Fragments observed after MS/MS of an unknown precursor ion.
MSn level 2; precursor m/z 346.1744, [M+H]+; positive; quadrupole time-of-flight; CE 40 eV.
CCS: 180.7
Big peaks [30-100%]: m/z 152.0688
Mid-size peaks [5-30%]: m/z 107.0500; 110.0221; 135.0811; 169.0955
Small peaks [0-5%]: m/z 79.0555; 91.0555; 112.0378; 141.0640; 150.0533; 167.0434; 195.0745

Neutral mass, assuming [M+H]+: 346.1744 - 1.0073 = 345.1671 Da.
Of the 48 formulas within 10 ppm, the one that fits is C16H22F3N3O2 (+2.1 ppm, RDBE 6).
Observed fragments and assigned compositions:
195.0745 C7H10F3N2O+, loss of C9H13NO
169.0955 C6H12F3N2+, loss of C10H11NO2
152.0688 C6H9F3N+, loss of C10H14N2O2
110.0221 C3H3F3N+, loss of C13H20N2O2
Substructures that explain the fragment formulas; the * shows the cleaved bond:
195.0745 *C(=O)NC1CCN(CC(F)(F)F)C1
169.0955 *NC1CCN(CC(F)(F)F)C1
152.0688 *C1CCN(CC(F)(F)F)C1
The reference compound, CCOc1cccc(CNC(=O)NC2CCN(CC(F)(F)F)C2)c1, has the formula C16H22F3N3O2.
